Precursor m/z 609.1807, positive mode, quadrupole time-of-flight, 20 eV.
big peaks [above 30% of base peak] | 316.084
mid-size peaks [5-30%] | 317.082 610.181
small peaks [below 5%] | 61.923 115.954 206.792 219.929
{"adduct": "[2M+H]+", "formula": "C15H16N2O3S", "smiles": "CCC(C)(NC(=O)c1ccc(C(=O)O)cc1)c1nccs1"}
